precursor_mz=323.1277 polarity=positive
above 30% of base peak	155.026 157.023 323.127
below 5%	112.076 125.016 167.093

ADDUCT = [M+H]+
CANDIDATE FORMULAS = C15H19ClN4O2 (+2.4 ppm), C21H14N4 (-4.4 ppm), C8H21F3N6S2 (-5.3 ppm), C18H17F3O2 (+7.3 ppm); 58 CHNOPSFCl formulas within 10 ppm
FORMULA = C15H19ClN4O2
DIAGNOSTIC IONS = 125.016 = chlorobenzyl
SMILES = COc1cc(Cl)ccc1CN1CC(OC)C(c2c[nH]nn2)C1
INSTRUMENT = Bruker timsTOF Pro 2
COLLISION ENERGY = 20 eV
CCS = 173.0
